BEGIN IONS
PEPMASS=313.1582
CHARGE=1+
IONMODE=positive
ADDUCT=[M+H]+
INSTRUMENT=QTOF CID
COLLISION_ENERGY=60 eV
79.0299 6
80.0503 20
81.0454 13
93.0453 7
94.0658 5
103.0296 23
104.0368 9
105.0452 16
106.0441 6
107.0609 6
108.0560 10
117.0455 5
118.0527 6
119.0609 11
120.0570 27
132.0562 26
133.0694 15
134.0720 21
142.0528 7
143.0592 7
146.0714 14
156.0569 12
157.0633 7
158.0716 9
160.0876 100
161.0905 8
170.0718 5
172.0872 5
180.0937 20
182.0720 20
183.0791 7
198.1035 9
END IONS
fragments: 182.0720 C11H8N3+; 180.0937 C9H11FN3+; 160.0876 C9H10N3+; 134.0720 C7H8N3+; 132.0562 C7H6N3+; 120.0570 C6H6N3+; 103.0296 C6H3N2+; 80.0503 C5H6N+
formula: C16H17FN6
groups: aniline nitrogen, nitrile, pyridine, pyrrolidine
smiles: CN(CC1CC(F)CN1c1cccnn1)c1ccc(C#N)cn1
